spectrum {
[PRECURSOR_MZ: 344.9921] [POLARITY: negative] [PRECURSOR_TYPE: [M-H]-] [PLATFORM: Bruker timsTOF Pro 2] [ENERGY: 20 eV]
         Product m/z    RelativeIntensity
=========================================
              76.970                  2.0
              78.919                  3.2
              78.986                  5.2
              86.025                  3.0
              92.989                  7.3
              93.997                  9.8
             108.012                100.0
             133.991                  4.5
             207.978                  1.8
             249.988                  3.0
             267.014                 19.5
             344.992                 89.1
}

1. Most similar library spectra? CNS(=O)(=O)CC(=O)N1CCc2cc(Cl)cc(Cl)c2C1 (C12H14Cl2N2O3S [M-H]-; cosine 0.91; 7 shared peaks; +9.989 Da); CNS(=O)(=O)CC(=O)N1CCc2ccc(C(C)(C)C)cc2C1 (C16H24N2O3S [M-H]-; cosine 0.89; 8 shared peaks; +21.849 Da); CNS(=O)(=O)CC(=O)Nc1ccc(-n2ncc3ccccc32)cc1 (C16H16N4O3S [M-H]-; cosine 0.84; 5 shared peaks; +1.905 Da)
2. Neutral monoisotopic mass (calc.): 345.9987
3. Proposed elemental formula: C12H15BrN2O3S
4. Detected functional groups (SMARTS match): amide; sulfonamide; benzene ring; aryl bromide
5. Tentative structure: CNS(=O)(=O)CC(=O)N1CCc2c(Br)cccc2C1
